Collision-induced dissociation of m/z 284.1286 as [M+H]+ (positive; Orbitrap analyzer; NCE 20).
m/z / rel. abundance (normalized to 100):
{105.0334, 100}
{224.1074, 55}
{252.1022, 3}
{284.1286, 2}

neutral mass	283.1208
formula	C17H17NO3
diagnostic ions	105.0334 = benzoyl
class	Amino acids, peptides, and analogues
smiles	c1(CC(NC(=O)c2ccccc2)C(=O)OC)ccccc1
name	N-Benzoyl-L-Phenylalanine Methyl Ester
